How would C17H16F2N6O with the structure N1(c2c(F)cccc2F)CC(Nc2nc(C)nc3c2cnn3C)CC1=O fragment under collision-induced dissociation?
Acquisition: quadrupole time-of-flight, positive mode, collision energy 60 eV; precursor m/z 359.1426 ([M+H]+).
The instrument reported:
LARGE, over 30%: 140.0313 [C7H4F2N+] 147.0671
MEDIUM, 5 to 30%: 113.0200 [C6H3F2+] 120.0250 122.0717 123.0670 127.0358 148.0313 148.0612 [C6H6N5+] 154.0464 [C8H6F2N+] 164.0937 168.0626 [C9H8F2N+] 188.0935 [C9H10N5+] 190.0731 196.0578 [C10H8F2NO+] 300.1066 [C15H12F2N5+]
CCS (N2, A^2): 187.2
